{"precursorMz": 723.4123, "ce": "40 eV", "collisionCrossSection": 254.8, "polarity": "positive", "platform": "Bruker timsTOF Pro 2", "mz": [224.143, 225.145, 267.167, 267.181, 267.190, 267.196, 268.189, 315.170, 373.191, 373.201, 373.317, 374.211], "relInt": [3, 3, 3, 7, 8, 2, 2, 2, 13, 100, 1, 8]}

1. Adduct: [2M+Na]+
2. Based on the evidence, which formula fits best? C18H27FN4O2
3. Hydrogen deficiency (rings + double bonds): 7
4. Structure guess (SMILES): Cc1nc(CN2CC(F)CC2CN(C)C(=O)CC2=CCCCC2)no1
